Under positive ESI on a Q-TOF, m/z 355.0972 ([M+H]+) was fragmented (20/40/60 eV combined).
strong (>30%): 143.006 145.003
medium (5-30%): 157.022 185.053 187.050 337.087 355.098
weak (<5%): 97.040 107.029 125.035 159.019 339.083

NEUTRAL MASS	354.0895
CANDIDATE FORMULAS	C15H16ClFN4O3 (+1.2 ppm), C14H20ClFO7 (+5.0 ppm), C24H15FS (+5.9 ppm); 121 CHNOPSFCl formulas within 10 ppm
FORMULA	C15H16ClFN4O3
PRECURSOR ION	C15H17ClFN4O3+
GROUPS	carboxylic acid; amide; benzene ring; aryl fluoride; aryl chloride
SMILES	CC(C)C(NC(=O)Cn1cc(C(=O)O)nn1)c1ccc(Cl)cc1F
NAME	1-({[1-(4-chloro-2-fluorophenyl)-2-methylpropyl]carbamoyl}methyl)-1H-1,2,3-triazole-4-carboxylic acid
